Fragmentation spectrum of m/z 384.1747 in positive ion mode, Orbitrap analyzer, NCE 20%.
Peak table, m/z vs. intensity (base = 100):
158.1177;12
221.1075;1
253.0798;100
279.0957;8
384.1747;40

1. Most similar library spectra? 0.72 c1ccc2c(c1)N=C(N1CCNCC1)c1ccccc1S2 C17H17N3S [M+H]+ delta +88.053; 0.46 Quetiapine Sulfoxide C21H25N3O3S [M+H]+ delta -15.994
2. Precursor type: [M+H]+
3. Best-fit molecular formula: C21H25N3O2S
4. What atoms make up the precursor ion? C21H26N3O2S+
5. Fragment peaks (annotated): 279.0957 C17H15N2S+; 253.0798 C15H13N2S+; 158.1177 C8H16NO2+
6. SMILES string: N1=C(N2CCN(CCOCCO)CC2)c2ccccc2Sc2ccccc21
7. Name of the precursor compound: quetiapine
